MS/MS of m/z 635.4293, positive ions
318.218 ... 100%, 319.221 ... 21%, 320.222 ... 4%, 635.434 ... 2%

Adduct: [2M+H]+
Formula: C18H27N3O2
Fragments: 318.218 C18H28N3O2+
Instrument: Bruker timsTOF Pro 2
Collision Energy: 20 eV
Ccs: 253.7
